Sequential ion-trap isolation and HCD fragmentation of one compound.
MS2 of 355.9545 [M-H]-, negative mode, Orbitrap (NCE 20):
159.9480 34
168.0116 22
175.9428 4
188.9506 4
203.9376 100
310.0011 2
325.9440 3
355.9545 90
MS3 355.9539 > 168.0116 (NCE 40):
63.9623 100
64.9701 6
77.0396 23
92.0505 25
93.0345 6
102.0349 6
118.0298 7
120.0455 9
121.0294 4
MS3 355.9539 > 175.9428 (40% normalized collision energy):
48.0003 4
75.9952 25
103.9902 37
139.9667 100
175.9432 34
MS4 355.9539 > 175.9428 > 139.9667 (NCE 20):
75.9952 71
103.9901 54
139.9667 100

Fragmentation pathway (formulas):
C14H8Cl2NO4S- -(C7H2Cl2O2)-> C7H6NO2S-
FORMULA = C14H9Cl2NO4S
SMILES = Clc1cc(C(=O)N2CS(=O)(=O)c3ccccc32)cc(Cl)c1O
NAME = Dotinurad
